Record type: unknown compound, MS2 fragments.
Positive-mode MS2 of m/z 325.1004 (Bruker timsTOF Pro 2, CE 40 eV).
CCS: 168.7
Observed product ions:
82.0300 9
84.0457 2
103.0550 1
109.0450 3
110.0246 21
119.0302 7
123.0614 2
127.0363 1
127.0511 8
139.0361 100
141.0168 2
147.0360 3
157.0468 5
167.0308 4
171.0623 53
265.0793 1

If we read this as [M+H]+, the neutral should be 325.1004 - 1.0073 = 324.0931 Da.
Neutral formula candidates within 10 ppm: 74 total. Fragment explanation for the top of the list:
C10H12N8O5 +0.2 ppm, 99%
C9H18FN6O2PS -0.7 ppm, 100%
C8H14F2N8O2S +0.8 ppm, 100%
C15H14F2N2O4 +3.0 ppm, 100%
C11H13FN8OS +4.4 ppm, 100%
Result: C15H14F2N2O4 (+3.0 ppm, RDBE 9). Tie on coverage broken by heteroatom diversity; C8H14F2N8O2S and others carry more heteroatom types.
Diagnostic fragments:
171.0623 C9H9F2O+, loss of C6H6N2O3
167.0308 C9H5F2O+, loss of C6H10N2O3
157.0468 C8H7F2O+, loss of C7H8N2O3
139.0361 C8H5F2+, loss of C7H10N2O4
Candidate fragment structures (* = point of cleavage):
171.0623 *C(=O)C(*)(C)c1cc(F)ccc1F
167.0308 *C(=O)C(*)(C)c1cc(F)ccc1F
139.0361 *C(*)(C)c1cc(F)ccc1F
Identified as COC(=O)C(C)(NC(=O)c1cc(C)no1)c1cc(F)ccc1F (molecular formula C15H14F2N2O4).
